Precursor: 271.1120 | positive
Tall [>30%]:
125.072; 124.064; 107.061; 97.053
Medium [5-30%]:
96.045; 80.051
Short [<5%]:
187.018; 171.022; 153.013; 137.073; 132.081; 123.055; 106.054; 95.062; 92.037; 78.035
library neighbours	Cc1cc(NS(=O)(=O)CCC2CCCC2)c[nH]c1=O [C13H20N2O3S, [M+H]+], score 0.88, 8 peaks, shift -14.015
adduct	[M+H]+
formula	C12H18N2O3S
fragments	171.022 C6H7N2O2S+; 125.072 C6H9N2O+; 124.064 C6H8N2O+; 107.061 C6H7N2+; 96.045 C5H6NO+; 80.051 C5H6N+; 78.035 C5H4N+
groups	sulfonamide, pyridine
smiles	C1(C)(CCS(=O)(=O)Nc2c[nH]c(=O)c(C)c2)CC1
instrument	Bruker timsTOF Pro 2
collision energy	40 eV
ccs	165.8
